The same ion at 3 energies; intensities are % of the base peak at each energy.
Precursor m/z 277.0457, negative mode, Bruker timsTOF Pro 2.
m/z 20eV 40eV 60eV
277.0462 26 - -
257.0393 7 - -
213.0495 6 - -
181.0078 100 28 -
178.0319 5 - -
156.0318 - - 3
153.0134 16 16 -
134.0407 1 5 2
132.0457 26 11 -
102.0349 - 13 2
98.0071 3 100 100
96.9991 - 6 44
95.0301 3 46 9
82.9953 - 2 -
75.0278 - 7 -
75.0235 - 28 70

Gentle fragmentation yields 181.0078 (C7H5N2O2S-) as the main ion, while stronger fragmentation makes 98.0071 (C4H4NS-) the main ion.
Which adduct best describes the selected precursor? [M-H]-. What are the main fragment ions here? 181.0078 C7H5N2O2S-, 153.0134 C6H5N2OS-, 132.0457 C8H6NO-, 102.0349 C7H4N-, 98.0071 C4H4NS-, 96.9991 C4H3NS-, 95.0301 C6H4F-, 75.0235 C6H3-. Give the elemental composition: C13H11FN2O2S. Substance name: 2-[(2-fluorophenyl)formamido]-N-(thiophen-3-yl)acetamide. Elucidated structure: O=C(CNC(=O)c1ccccc1F)Nc1ccsc1.
